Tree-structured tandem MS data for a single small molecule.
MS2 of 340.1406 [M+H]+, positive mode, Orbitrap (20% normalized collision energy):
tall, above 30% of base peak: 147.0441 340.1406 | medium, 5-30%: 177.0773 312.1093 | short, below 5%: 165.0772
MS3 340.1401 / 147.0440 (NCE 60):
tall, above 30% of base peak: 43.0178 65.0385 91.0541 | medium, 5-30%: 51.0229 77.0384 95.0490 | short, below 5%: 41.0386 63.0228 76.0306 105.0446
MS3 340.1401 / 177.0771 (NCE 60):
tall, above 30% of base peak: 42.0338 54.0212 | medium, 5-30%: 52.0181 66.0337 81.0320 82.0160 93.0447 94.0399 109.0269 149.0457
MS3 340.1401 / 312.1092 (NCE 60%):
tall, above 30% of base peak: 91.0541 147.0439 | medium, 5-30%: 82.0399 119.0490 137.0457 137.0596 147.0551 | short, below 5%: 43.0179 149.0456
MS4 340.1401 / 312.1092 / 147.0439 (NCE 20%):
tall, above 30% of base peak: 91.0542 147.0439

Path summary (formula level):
C17H18N5O3+, minus C8H11N5O gives C9H7O2+
C17H18N5O3+, minus C9H9NO2 gives C8H9N4O+
C17H18N5O3+, minus C2H4 gives C15H14N5O3+, minus C6H7N5O gives C9H7O2+
formula: C17H17N5O3
smiles: CCOc1nccn2c(CNC(=O)c3ccc(C(C)=O)cc3)nnc12
